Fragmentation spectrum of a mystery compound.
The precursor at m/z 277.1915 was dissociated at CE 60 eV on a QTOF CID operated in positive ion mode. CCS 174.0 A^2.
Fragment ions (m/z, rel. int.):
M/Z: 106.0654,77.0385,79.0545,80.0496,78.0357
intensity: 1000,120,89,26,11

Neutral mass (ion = [M+H]+): 277.1915 - 1.0073 = 276.1842 Da.
A 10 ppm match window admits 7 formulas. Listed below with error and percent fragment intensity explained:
C9H24N8S -0.9 ppm, 10%
C16H24N2O2 +1.6 ppm, 100%
C13H25FN2O3 -2.5 ppm, 1%
C14H29O3P -4.4 ppm, 0%
C9H21FN8O +7.2 ppm, 10%
On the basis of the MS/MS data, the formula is C16H24N2O2 (+1.6 ppm; 6 rings and double bonds).
Interpretation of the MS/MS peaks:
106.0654 C7H8N+, loss of C9H17NO2
79.0545 C6H7+, loss of C10H18N2O2
77.0385 C6H5+, loss of C10H20N2O2; phenyl
Bond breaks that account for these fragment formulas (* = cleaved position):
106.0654 *Cc1ccc(N*)cc1
79.0545 *c1ccc(*)cc1
77.0385 *c1ccc(*)cc1
Best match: N-{4-[(diethylamino)methyl]phenyl}oxolane-3-carboxamide (C16H24N2O2), SMILES CCN(CC)Cc1ccc(NC(=O)C2CCOC2)cc1
